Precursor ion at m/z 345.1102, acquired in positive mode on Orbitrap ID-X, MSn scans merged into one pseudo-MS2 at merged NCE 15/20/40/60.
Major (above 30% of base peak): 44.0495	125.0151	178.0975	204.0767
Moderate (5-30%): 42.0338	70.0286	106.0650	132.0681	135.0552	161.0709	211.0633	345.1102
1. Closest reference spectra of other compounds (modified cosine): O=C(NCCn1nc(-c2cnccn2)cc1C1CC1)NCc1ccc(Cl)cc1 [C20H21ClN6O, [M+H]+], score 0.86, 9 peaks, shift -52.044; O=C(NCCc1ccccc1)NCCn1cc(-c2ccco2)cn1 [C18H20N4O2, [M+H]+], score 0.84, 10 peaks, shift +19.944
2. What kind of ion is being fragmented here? [M+H]+
3. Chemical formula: C17H17ClN4O2
4. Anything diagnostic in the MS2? 125.0151 = chlorobenzyl
5. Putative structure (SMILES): O=C(NCCn1cc(-c2ccoc2)cn1)NCc1ccc(Cl)cc1
